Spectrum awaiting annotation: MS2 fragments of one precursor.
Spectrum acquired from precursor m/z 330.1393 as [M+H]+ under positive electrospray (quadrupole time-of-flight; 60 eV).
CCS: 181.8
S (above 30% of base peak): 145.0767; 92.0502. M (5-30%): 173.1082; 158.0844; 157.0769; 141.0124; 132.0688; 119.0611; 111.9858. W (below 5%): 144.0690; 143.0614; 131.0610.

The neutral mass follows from [M+H]+ as 330.1393 - 1.0073 = 329.1320 Da.
Filtering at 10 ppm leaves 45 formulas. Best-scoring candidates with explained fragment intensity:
C13H20FN5O2S -0.5 ppm, 100%
C14H24N3O2PS -2.0 ppm, 100%
C17H25Cl2NO +2.1 ppm, 100%
C16H19N5OS +3.0 ppm, 100%
Equally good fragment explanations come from C16H19N5OS and C17H25Cl2NO. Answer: C16H19N5OS, with +3.0 ppm error and RDBE 10.
Explained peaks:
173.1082 C11H13N2+, loss of C5H7N3OS
158.0844 C10H10N2+, loss of C6H10N3OS
157.0769 C10H9N2+, loss of C6H11N3OS
145.0767 C9H9N2+, loss of C7H11N3OS
144.0690 C9H8N2+, loss of C7H12N3OS
141.0124 C5H5N2OS+, loss of C11H15N3
132.0688 C8H8N2+, loss of C8H12N3OS
119.0611 C7H7N2+, loss of C9H13N3OS
111.9858 C4H2NOS+, loss of C12H18N4
Fragmentation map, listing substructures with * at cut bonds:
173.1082 *C(C)c1nc2ccccc2n1CC
145.0767 *c1nc2ccccc2n1CC
144.0690 *c1nc2ccccc2n1CC
141.0124 *C(=O)c1csc(CN)n1
Compound: 2-(aminomethyl)-N-[1-(1-ethyl-1H-1,3-benzodiazol-2-yl)ethyl]-1,3-thiazole-4-carboxamide. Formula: C16H19N5OS. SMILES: CCn1c(C(C)NC(=O)c2csc(CN)n2)nc2ccccc21.
